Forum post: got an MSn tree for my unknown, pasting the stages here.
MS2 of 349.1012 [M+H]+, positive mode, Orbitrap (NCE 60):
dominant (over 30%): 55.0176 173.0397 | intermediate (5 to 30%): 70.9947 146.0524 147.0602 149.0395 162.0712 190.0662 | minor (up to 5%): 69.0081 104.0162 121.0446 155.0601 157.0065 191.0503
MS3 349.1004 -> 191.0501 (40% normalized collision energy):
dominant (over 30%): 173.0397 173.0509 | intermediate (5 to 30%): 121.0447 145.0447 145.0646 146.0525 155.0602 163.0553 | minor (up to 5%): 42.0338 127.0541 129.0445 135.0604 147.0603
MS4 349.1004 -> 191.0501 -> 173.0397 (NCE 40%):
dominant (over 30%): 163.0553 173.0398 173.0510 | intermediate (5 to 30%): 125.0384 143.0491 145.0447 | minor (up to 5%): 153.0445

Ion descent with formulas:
C17H18FN2O3S+ -(C6H10N2OS)-> C11H8FO2+ -(H2O)-> C11H6FO+
Top-ranked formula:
C17H17FN2O3S
Structure, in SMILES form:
C1(C(=O)OCC)=C(C)N=C2SCCC(=O)N2C1c1cccc(F)c1
